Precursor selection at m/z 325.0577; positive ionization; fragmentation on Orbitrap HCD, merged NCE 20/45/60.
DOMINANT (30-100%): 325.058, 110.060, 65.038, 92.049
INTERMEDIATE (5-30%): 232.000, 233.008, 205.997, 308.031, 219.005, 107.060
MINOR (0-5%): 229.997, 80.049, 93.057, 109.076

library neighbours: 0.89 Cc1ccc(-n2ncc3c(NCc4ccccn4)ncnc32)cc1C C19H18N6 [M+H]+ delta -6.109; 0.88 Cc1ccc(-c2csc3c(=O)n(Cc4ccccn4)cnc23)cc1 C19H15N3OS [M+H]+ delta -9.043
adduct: [M+H]+
neutral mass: 324.0503
candidate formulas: C16H12N4S2 (+0.3 ppm), C21H6F2N2 (+1.6 ppm), C9H18F2O6S2 (-2.7 ppm), C13H5FN8O2 (-4.7 ppm); 45 CHNOPSFCl formulas within 5 ppm
formula: C16H12N4S2
fragments: 308.031 C16H10N3S2+; 233.008 C10H7N3S2+; 232.000 C10H6N3S2+; 229.997 C11H6N2S2+; 219.005 C10H7N2S2+; 107.060 C6H7N2+; 92.049 C6H6N+; 80.049 C5H6N+
smiles: c1ccc(CNc2ncnc3scc(-c4cccs4)c23)nc1
